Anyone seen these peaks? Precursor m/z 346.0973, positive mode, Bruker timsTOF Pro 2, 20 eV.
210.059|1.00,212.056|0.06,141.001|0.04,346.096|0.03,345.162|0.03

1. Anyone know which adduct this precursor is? [M+H]+
2. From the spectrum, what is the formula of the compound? C15H15N5O3S
3. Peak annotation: 210.059 C10H12NO2S+, 141.001 C6H5O2S+
4. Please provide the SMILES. O=S(=O)(c1ccccc1)N1CCCC1c1nc(-c2cc[nH]n2)no1
5. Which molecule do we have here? 5-[(2R)-1-(benzenesulfonyl)pyrrolidin-2-yl]-3-(1H-pyrazol-3-yl)-1,2,4-oxadiazole
